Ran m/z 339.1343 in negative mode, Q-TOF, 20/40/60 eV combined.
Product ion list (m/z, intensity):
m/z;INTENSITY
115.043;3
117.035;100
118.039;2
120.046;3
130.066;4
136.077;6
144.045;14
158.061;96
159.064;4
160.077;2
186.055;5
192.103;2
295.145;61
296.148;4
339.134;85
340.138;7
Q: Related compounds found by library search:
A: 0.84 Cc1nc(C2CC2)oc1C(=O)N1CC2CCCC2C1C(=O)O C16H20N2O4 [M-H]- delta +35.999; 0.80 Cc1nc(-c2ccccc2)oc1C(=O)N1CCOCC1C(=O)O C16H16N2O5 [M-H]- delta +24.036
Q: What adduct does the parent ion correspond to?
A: [M-H]-
Q: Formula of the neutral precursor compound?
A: C19H20N2O4
Q: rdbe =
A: 11
Q: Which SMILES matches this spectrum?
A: Cc1nc(-c2ccccc2)oc1C(=O)N1CC2CCCC2C1C(=O)O
